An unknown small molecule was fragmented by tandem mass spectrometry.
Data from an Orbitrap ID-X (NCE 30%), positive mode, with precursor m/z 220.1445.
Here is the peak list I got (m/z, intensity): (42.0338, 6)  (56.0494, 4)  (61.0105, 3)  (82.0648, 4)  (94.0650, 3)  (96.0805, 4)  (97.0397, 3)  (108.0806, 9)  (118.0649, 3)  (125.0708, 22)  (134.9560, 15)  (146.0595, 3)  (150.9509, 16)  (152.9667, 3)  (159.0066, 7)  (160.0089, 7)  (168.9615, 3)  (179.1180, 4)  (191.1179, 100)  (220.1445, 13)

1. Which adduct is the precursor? [M+H-H2O]+
2. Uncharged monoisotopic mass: 237.1477
3. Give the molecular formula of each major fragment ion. 191.1179 C11H15N2O+, 125.0708 C6H9N2O+, 108.0806 C7H10N+
4. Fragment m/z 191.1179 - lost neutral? CH3N
5. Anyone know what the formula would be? C12H19N3O2
6. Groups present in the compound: alcohol; secondary amine; piperidine; pyrazole
7. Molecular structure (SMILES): CCn1cc2c(n1)C(O)CC1(CCNCC1)O2
